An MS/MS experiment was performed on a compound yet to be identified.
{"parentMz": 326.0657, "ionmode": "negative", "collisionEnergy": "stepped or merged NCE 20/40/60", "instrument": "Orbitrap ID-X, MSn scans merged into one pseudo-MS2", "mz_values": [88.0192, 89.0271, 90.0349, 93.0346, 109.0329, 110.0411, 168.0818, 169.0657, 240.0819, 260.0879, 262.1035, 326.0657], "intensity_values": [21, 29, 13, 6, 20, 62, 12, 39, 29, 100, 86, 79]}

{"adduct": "[M-H]-", "neutral_mass": "327.0729", "precursor_ion": "C18H13FNO2S-", "fragments": "110.0411 C6H5FN-, 90.0349 C6H4N-, 89.0271 C6H3N-, 88.0192 C6H2N-", "formula": "C18H14FNO2S", "rdbe": "12", "groups": "aniline nitrogen, sulfonamide, benzene ring, aryl fluoride", "smiles": "O=S(=O)(Nc1cccc(F)c1)c1ccc(-c2ccccc2)cc1", "name": "N-(3-fluorophenyl)biphenyl-4-sulfonamide"}
